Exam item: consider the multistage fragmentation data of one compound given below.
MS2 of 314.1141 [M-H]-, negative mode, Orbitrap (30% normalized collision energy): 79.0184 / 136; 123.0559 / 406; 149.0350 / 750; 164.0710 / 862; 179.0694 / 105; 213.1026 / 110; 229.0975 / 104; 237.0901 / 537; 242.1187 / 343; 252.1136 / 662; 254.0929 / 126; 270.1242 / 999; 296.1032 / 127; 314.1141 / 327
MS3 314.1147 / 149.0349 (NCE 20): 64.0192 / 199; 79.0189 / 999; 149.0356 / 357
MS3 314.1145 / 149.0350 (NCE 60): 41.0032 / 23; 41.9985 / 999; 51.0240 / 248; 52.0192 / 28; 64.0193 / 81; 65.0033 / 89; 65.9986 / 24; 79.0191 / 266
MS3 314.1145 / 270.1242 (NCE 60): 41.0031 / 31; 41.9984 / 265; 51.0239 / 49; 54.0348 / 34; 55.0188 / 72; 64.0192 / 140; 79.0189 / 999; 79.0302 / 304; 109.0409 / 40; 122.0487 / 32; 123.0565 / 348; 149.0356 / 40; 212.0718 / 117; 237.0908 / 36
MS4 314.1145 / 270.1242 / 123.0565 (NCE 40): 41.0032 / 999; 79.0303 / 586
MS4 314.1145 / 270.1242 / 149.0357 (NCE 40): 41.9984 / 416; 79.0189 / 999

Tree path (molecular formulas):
C16H16N3O4-, minus C9H11NO2 gives C7H5N2O2-
C16H16N3O4-, minus C9H11NO2 gives C7H5N2O2-
C16H16N3O4-, minus CO2 gives C15H16N3O2-, minus C9H9NO gives C6H7N2O-
C16H16N3O4-, minus CO2 gives C15H16N3O2-, minus C8H11N gives C7H5N2O2-
Formula: C16H17N3O4
Smiles: Cc1n[nH]c(=O)c(C(=O)N(C)Cc2ccc(C(=O)O)cc2)c1C
